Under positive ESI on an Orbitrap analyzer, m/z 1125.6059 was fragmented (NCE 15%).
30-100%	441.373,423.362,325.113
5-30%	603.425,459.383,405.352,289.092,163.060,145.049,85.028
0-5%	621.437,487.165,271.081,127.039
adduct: [M+H]+
formula: C54H92O24
smiles: CC(CCC(OC1OC(COC2OC(CO)C(O)C(O)C2O)C(O)C(O)C1OC1OC(CO)C(O)C(O)C1O)C(C)(C)O)C1CCC2(C)C3CC=C4C(CCC(OC5OC(CO)C(O)C(O)C5O)C4(C)C)C3(C)C(O)CC12C
name: Siamenoside I
